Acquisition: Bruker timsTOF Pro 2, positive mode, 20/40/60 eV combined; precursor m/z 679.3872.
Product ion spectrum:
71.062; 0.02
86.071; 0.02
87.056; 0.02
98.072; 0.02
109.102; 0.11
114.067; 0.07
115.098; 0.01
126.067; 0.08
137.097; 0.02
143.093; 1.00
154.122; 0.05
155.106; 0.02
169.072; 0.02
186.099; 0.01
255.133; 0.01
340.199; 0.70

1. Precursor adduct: [2M+H]+
2. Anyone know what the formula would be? C15H25N5O4
3. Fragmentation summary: 340.199 C15H26N5O4+; 143.093 C5H11N4O+; 109.102 C8H13+
4. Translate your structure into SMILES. CC(NC(=O)NCc1nc(N(C)C)no1)C1CC(C(=O)O)C1(C)C
